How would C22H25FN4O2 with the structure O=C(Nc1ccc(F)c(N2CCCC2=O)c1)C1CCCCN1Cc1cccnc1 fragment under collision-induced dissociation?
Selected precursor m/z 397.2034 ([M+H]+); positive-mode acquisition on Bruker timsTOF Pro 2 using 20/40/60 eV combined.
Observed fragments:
mz,intensity
82.0654,53
84.0809,25
92.0498,502
94.0654,106
175.1236,999
195.0928,27
304.1458,79
397.2048,762
Collision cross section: 187.1
